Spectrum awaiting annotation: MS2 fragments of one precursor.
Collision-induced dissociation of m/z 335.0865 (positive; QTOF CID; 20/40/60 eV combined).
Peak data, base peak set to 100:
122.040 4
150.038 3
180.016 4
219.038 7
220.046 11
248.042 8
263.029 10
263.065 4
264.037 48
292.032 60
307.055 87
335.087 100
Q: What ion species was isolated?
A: [M+H]+
Q: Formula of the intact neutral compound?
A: C16H15FN2O3S
Q: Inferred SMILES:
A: CCOC(=O)c1sc2nc(-c3ccc(OC)c(F)c3)cn2c1C
Q: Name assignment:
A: ethyl 6-(3-fluoro-4-methoxyphenyl)-3-methylimidazo[2,1-b][1,3]thiazole-2-carboxylate
